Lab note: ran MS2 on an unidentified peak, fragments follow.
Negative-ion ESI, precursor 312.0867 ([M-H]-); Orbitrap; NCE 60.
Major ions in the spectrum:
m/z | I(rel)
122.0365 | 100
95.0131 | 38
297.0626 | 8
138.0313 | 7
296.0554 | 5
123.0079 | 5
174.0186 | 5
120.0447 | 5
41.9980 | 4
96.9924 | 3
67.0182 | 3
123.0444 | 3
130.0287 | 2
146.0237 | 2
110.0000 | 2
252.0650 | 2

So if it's [M-H]-, the molecule itself is 312.0867 + 1.0073 = 313.0940 Da.
Mass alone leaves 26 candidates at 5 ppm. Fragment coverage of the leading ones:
C11H16N5O4P 0.0 ppm, 93%
C15H17F2NO2S -2.7 ppm, 97%
C17H15NO5 -3.3 ppm, 97%
C8H17FN5O5P -3.7 ppm, 95%
Result: C17H15NO5 (-3.3 ppm, RDBE 11). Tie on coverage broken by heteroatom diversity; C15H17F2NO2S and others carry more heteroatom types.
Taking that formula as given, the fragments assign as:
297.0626 C16H11NO5-, loss of a methyl radical (CH3)
296.0554 C16H10NO5-, loss of CH4
174.0186 C9H4NO3-, loss of C8H10O2
122.0365 C7H6O2-, loss of C10H8NO3
120.0447 C7H6NO-, loss of C10H8O4
Annotation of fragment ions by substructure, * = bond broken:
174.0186 *C(=O)Nc1ccc2c(c1)COC2=O
Everything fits COc1cc(OC)cc(C(=O)Nc2ccc3c(c2)COC3=O)c1, a C17H15NO5 molecule.
What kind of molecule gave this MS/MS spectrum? Organoheterocyclic compounds > Isocoumarans
